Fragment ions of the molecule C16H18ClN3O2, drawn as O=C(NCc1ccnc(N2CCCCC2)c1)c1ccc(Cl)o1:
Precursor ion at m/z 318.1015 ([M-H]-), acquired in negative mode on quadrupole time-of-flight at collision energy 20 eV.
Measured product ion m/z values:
100.979 : 10 = C4H2ClO-
216.114 : 100 = C12H14N3O-
282.125 : 77 = C16H16N3O2-
318.101 : 93 = C16H17ClN3O2-
CCS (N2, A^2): 182.4
